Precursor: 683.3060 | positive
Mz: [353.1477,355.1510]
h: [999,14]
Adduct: [2M+Na]+
Formula: C18H22N2O4
Precursor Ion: C36H44N4NaO8+
Fragments: 353.1477 C18H22N2NaO4+
Instrument: Bruker timsTOF Pro 2
Collision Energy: 60 eV
Ccs: 256.2
